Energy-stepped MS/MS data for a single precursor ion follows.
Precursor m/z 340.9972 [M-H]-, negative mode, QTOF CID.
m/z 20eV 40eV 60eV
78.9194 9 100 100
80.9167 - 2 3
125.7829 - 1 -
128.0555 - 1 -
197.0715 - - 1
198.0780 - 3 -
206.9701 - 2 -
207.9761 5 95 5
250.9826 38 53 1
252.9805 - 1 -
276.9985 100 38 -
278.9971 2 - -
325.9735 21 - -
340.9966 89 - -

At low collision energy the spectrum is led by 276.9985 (C12H10BrN2O-); at high energy, 78.9194 (Br-) takes over.
Fragments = 325.9735 C12H11BrN2O2S-, 276.9985 C12H10BrN2O-, 250.9826 C10H8BrN2O-, 207.9761 C9H7BrN-, 78.9194 Br-
Formula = C13H15BrN2O2S
Name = 7-bromo-N-(2-methanesulfinylethyl)-4-methyl-1H-indole-2-carboxamide
Smiles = Cc1ccc(Br)c2[nH]c(C(=O)NCCS(C)=O)cc12
